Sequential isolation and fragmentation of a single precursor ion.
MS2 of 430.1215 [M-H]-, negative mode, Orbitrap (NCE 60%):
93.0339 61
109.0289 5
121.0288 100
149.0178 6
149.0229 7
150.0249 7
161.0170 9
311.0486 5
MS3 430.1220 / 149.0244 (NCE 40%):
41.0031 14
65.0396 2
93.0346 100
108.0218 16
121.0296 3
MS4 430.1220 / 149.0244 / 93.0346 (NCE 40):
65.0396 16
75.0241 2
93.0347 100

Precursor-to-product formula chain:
C24H20N3O3S-, minus C16H15N3S gives C8H5O3-, minus C2O2 gives C6H5O-
Question: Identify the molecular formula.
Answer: C24H21N3O3S
Question: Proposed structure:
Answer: N#Cc1c(NC(=O)C2COc3ccccc3O2)sc2c1CCN(Cc1ccccc1)C2
